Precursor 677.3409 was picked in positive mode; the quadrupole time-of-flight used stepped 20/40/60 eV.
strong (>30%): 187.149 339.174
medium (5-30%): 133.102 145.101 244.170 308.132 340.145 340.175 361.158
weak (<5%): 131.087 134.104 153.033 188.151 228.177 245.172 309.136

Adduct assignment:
[2M+H]+
Give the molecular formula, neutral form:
C17H26N2O3S
Proposed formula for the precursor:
C34H53N4O6S2+
Assign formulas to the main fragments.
339.174 C17H27N2O3S+, 308.132 C16H22NO3S+, 244.170 C16H22NO+, 187.149 C14H19+, 145.101 C11H13+, 133.102 C10H13+
Substructure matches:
amide, sulfonamide, benzene ring, piperidine
Annotated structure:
CNS(=O)(=O)CC(=O)N1CCCCC1c1ccc(C(C)C)cc1
